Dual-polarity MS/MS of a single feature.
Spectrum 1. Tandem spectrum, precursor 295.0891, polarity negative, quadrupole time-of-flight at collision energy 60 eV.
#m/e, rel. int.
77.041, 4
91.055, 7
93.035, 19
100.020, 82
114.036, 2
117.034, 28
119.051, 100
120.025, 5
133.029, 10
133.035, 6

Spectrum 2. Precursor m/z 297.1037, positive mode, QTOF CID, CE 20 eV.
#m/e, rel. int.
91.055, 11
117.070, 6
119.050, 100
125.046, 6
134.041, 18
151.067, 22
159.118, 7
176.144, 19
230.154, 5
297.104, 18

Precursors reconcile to 296.0964 from 295.0891 as [M-H]-, 296.0964 from 297.1037 as [M+H]+.
Q: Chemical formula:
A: C17H13FN2O2
Q: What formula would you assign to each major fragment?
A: from the [M-H]- precursor, 133.035 C8H4FN-, 133.029 C8H5O2-, 117.034 C8H5O-, 93.035 C6H5O-, 91.055 C7H7-
Q: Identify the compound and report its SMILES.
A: N#Cc1ccc(CNC(=O)C2COc3ccccc32)c(F)c1
